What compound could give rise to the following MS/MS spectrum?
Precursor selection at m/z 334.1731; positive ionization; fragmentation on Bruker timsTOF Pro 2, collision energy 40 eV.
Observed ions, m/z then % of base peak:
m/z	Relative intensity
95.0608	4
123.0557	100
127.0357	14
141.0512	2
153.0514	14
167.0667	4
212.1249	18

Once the [M+H]+ adduct is accounted for, M = 334.1731 - 1.0073 = 333.1658 Da.
Of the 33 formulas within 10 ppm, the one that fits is C18H21F2N3O (+1.7 ppm, RDBE 9).
What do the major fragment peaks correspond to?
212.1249 C12H16F2N+, loss of C6H6N2O
167.0667 C10H9F2+, loss of C8H13N3O
153.0514 C9H7F2+, loss of C9H15N3O
127.0357 C7H5F2+, loss of C11H17N3O
123.0557 C6H7N2O+, loss of C12H15F2N
95.0608 C5H7N2+, loss of C13H15F2NO
Cleaved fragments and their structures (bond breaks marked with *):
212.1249 *N1CCC(Cc2cc(F)cc(F)c2)CC1
127.0357 *Cc1cc(F)cc(F)c1
123.0557 *C(=O)c1cn[nH]c1CC
95.0608 *c1cn[nH]c1CC
Compound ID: 4-[(3,5-difluorophenyl)methyl]-1-(5-ethyl-1H-pyrazole-4-carbonyl)piperidine; molecular formula C18H21F2N3O; SMILES CCc1[nH]ncc1C(=O)N1CCC(Cc2cc(F)cc(F)c2)CC1
